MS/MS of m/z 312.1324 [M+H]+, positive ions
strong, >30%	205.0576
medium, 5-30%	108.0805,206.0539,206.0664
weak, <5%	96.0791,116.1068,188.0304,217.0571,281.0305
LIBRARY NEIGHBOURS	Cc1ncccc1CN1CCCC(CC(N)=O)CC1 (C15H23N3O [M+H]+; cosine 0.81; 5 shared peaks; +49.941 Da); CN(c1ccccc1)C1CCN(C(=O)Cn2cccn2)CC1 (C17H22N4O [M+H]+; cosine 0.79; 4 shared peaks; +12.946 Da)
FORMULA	C15H16F3N3O
PRECURSOR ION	C15H17F3N3O+
FRAGMENTS	108.0805 C7H10N+
SMILES	c1cc(C(F)(F)F)nc(C)c1C(=O)NCc1ccc(C)n1C
INSTRUMENT	Bruker timsTOF Pro 2
COLLISION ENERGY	20 eV
CCS	170.2
